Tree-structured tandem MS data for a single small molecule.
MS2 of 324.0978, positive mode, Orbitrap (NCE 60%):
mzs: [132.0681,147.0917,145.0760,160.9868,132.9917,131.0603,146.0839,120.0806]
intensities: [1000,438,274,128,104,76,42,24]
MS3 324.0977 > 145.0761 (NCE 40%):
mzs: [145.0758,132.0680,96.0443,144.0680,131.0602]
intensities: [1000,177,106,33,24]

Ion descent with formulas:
C15H16F2N3OS+ -(C6H7F2NOS)-> C9H9N2+
ADDUCT: [M+H]+
FORMULA: C15H15F2N3OS
SMILES: Cc1ccnc(C(NC(=O)c2ccsc2C(F)F)C2CC2)n1
